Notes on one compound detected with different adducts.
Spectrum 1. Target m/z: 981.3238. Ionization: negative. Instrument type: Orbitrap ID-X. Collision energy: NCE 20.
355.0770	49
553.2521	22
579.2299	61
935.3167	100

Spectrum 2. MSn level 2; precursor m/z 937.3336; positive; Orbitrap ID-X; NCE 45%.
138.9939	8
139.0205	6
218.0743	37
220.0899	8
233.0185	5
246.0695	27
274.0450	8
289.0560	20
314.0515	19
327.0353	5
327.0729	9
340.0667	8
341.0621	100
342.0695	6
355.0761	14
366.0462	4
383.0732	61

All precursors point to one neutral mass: 936.3256 from 981.3238 as [M+HCOO]-; 936.3263 from 937.3336 as [M+H]+.
FORMULA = C48H54Cl2N10O2S2
FRAGMENTS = from the [M+HCOO]- precursor, 935.3167 C48H53Cl2N10O2S2-, 553.2521 C29H38ClN6OS-
CLASS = Organoheterocyclic compounds / Thienodiazepines
SMILES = Cc1sc2c(c1C)C(c1ccc(Cl)cc1)=NC(CC(=O)NCCCCCCCCCCNC(=O)CC1N=C(c3ccc(Cl)cc3)c3c(sc(C)c3C)-n3c(C)nnc31)c1nnc(C)n1-2
